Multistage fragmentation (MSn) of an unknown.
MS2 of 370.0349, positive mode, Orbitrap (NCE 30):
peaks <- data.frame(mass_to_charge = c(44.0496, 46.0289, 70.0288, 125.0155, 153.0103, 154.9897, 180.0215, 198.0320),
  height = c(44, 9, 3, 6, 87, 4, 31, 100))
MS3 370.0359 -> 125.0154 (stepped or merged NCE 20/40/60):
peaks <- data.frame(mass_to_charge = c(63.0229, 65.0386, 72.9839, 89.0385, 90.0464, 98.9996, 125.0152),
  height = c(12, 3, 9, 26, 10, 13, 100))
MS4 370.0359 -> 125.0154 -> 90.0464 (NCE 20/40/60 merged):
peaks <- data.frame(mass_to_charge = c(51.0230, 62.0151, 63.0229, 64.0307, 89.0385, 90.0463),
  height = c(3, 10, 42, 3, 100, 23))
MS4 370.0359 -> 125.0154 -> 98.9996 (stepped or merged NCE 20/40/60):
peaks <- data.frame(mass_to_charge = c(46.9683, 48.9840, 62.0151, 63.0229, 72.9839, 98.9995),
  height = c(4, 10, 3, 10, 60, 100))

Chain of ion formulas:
C15H14Cl2N3O4+ -(C8H8ClN3O4)-> C7H6Cl+ -(Cl)-> C7H6+
C15H14Cl2N3O4+ -(C8H8ClN3O4)-> C7H6Cl+ -(C2H2)-> C5H4Cl+
Adduct	[M+H]+
Formula	C15H13Cl2N3O4
Smiles	NCCOc1ccc(Cl)cc1C(=O)Nc1ccc([N+](=O)[O-])cc1Cl
